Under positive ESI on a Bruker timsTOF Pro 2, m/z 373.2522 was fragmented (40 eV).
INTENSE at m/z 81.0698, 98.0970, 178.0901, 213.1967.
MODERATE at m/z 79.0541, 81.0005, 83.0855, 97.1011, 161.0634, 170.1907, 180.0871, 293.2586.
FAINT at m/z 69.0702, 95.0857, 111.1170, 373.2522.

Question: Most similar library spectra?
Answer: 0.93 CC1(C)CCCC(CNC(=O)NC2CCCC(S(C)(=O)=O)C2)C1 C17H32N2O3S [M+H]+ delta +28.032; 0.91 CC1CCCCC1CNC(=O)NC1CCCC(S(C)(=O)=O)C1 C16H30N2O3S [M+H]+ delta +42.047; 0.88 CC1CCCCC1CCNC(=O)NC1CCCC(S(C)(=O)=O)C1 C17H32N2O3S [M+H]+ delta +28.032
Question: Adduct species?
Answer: [M+H]+
Question: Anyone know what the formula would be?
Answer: C19H36N2O3S
Question: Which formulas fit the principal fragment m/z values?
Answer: 293.2586 C18H33N2O+; 213.1967 C12H25N2O+; 178.0901 C7H16NO2S+; 170.1907 C11H24N+; 98.0970 C6H12N+; 97.1011 C7H13+; 81.0698 C6H9+; 81.0005 CH5O2S+
Question: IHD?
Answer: 3
Question: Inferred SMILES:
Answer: CC1CC(CCNC(=O)NC2CCCC(S(C)(=O)=O)C2)CC(C)(C)C1
